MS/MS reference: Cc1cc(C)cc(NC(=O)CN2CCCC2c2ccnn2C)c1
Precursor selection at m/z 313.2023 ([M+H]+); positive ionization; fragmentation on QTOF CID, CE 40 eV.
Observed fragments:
Strong (30-100%): m/z 95.0610 [C5H7N2+] / 135.0921 [C8H11N2+]
Medium (5-30%): m/z 82.0658 [C5H8N+] / 94.0658 [C6H8N+] / 108.0811 [C7H10N+] / 123.0923 [C7H11N2+] / 133.0766 [C8H9N2+] / 134.0968 [C9H12N+] / 164.1188 [C9H14N3+]
Weak (0-5%): m/z 120.0686 [C7H8N2+] / 174.1282 / 231.1493 [C14H19N2O+]
